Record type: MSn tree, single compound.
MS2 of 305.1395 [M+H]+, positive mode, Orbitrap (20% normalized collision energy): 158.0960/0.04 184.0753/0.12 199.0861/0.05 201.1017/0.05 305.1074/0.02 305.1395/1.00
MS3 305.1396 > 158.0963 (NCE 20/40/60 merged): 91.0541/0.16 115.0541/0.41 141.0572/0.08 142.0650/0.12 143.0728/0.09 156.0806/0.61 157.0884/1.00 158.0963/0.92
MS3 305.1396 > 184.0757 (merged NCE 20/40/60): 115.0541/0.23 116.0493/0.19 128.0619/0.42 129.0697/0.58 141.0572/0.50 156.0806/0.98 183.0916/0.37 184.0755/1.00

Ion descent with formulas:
C18H17N4O+ -(C7H5N3O)-> C11H12N+
C18H17N4O+ -(C6H7N3)-> C12H10NO+
1. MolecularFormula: C18H16N4O
2. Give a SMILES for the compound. Cc1ccc2nc(C)c(C(=O)NN=Cc3cccnc3)cc2c1
3. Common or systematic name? 2,6-dimethyl-N'-(3-pyridinylmethylene)-3-quinolinecarbohydrazide
